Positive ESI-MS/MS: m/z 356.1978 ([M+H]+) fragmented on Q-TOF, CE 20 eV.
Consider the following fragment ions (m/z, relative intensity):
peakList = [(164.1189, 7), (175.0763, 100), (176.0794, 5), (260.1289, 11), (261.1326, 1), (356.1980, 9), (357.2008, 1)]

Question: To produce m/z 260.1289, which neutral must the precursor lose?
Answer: C5H8N2
Question: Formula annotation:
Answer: C20H25N3O3
Question: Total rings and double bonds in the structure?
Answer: 10
Question: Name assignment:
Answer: 3-cyclopropyl-N-[(2R,3S)-2-(1,3-dimethyl-1H-pyrazol-4-yl)oxolan-3-yl]-4-methoxybenzamide
Question: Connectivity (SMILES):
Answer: COc1ccc(C(=O)NC2CCOC2c2cn(C)nc2C)cc1C1CC1
